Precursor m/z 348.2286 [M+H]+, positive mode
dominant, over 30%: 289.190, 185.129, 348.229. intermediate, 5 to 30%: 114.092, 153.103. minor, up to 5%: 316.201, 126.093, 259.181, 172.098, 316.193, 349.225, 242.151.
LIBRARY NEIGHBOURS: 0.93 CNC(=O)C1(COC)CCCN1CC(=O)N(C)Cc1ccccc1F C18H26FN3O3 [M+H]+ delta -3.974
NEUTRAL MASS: 347.2209
FORMULA: C19H29N3O3
PRECURSOR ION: C19H30N3O3+
GROUPS: amide, methoxy, tertiary amine, benzene ring, pyrrolidine
NAME: 2-(methoxymethyl)-N-methyl-1-({methyl[(2-methylphenyl)methyl]carbamoyl}methyl)pyrrolidine-2-carboxamide
SMILES: CNC(=O)C1(COC)CCCN1CC(=O)N(C)Cc1ccccc1C
INSTRUMENT: Bruker timsTOF Pro 2
COLLISION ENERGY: 20 eV
CCS: 181.9
